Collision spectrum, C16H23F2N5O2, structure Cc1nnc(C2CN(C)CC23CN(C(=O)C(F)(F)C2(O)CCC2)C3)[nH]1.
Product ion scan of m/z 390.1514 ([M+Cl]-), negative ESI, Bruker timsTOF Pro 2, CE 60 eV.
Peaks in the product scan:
ABUNDANT (over 30%): 93.0154
LESS ABUNDANT (5 to 30%): 94.0102, 94.0132, 108.0578, 121.0453, 134.0705, 159.0667, 177.1126, 199.0841, 201.1003, 216.1277, 284.1297
LOW ABUNDANCE (up to 5%): 137.0796, 186.0764, 200.0943, 244.1176
